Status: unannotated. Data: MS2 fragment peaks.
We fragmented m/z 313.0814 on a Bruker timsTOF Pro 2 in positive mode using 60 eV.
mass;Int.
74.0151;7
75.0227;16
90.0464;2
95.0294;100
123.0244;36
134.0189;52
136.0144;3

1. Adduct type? [M+H]+
2. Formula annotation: C17H13FN2OS
3. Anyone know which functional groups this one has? amide, benzene ring, thiazole, aryl fluoride
4. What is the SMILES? O=C(NCc1nc(-c2ccccc2)cs1)c1ccc(F)cc1
